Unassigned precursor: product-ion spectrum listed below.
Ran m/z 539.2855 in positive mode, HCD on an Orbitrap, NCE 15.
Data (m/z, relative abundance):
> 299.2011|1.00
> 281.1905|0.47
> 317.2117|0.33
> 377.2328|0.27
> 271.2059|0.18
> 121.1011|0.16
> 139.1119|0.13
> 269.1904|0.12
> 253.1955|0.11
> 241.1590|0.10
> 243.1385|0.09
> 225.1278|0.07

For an [M+H]+ ion, the uncharged species has mass 539.2855 - 1.0073 = 538.2782 Da.
A 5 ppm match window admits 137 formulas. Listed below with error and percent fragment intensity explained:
C23H39N8O5P +0.2 ppm, 100%
C28H42O10 +0.8 ppm, 100%
C29H46O5S2 -0.8 ppm, 100%
Fragment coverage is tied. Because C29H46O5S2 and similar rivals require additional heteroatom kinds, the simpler C28H42O10 is chosen (+0.8 ppm; RDBE 8).
Assigned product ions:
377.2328 C22H33O5+, loss of an anhydrohexose (C6H10O5)
317.2117 C20H29O3+, loss of C8H14O7
299.2011 C20H27O2+, loss of C8H16O8
281.1905 C20H25O+, loss of C8H18O9
271.2059 C19H27O+, loss of C9H16O9
269.1904 C19H25O+, loss of C9H18O9
253.1955 C19H25+, loss of C9H18O10
Matched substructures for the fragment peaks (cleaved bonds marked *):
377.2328 *OCC1=CC2C(O)C(C)CC2(OC(C)=O)C(=O)C(C)=CC2C(CC1)C2(C)C
299.2011 *CC1=CC2C(O)C(C)CC2(*)C(=O)C(C)=CC2C(CC1)C2(C)C
Correct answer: CC(=O)OC12CC(C)C(O)C1C=C(COC1OC(CO)C(O)C(O)C1O)CCC1C(C=C(C)C2=O)C1(C)C with formula C28H42O10
What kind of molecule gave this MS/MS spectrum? Terpene glycosides
